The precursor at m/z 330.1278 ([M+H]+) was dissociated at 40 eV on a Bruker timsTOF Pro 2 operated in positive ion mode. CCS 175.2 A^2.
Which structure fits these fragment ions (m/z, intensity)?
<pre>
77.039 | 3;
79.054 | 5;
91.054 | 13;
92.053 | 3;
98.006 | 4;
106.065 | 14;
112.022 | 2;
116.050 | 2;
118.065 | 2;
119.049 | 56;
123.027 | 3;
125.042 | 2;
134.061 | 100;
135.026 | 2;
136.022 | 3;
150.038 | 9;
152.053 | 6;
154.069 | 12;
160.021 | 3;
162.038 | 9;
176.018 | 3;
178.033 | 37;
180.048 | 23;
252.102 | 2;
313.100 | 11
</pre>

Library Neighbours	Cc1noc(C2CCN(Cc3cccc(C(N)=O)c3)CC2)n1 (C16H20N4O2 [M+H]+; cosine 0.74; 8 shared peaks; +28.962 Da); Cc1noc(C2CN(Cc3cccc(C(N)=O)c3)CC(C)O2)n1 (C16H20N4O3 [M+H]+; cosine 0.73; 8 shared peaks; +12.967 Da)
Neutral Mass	329.1198
Formula	C17H19N3O2S
Fragments	180.048 C9H10NOS+, 178.033 C9H8NOS+, 134.061 C8H8NO+, 119.049 C8H7O+, 106.065 C7H8N+
Diagnostic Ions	91.054 = benzyl/tropylium
Smiles	NC(=O)c1cccc(CNC(=O)c2scnc2C2CCCC2)c1
